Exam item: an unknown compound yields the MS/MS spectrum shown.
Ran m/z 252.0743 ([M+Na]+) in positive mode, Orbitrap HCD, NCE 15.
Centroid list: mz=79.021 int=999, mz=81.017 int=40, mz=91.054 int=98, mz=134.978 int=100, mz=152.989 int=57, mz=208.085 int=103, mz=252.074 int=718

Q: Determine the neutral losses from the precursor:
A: CO2 (carbon dioxide) to 208.085
Q: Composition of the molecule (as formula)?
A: C12H11N3O2
Q: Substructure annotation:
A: carboxylic acid, benzene ring
Q: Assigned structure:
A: O=C(O)c1nnn(-c2ccccc2)c1C1CC1
